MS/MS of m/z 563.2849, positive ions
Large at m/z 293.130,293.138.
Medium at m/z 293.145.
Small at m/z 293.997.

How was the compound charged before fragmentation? [2M+Na]+
What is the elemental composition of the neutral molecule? C15H18N4O
Which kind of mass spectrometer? Bruker timsTOF Pro 2
Which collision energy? 60 eV
CCS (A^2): 246.2
